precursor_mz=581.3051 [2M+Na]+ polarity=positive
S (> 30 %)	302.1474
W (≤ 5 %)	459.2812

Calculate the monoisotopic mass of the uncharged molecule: 279.1583
Which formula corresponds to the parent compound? C14H21N3O3
MS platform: Bruker timsTOF Pro 2
CE: 20/40/60 eV combined
CCS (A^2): 231.2
